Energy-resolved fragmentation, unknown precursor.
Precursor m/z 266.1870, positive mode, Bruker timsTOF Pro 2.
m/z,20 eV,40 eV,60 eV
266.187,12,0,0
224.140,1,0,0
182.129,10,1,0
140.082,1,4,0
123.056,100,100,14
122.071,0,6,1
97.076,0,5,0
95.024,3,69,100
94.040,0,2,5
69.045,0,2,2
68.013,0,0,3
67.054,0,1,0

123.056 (C6H7N2O+) dominates at low energy and 95.024 (C4H3N2O+) at high energy.
1. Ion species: [M+H]+
2. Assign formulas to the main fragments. 123.056 C6H7N2O+, 95.024 C4H3N2O+
3. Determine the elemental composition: C14H23N3O2
4. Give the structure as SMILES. C1COCCC1N(C(=O)c1cnn(CC)c1)C(C)C
